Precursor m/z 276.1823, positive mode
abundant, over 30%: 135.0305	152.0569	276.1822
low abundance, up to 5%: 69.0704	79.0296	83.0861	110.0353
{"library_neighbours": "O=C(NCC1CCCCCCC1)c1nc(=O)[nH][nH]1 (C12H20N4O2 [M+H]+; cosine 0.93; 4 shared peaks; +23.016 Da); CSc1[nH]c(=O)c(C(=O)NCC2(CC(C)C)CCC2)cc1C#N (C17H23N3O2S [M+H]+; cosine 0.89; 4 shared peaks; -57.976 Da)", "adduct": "[M+H]+", "candidate_formulas": "C14H21N5O (+1.5 ppm), C11H22FN5O2 (-2.7 ppm), C14H29NS2 (+3.2 ppm), C12H26N3O2P (-4.5 ppm), C13H25NO5 (+6.4 ppm); 7 CHNOPSFCl formulas within 10 ppm", "formula": "C14H21N5O", "precursor_ion": "C14H22N5O+", "smiles": "CC(C)(C)C1CCCC1Nc1nc(=O)c2cn[nH]c2[nH]1", "instrument": "Bruker timsTOF Pro 2", "collision_energy": "stepped 20/40/60 eV", "ccs": "171.0"}
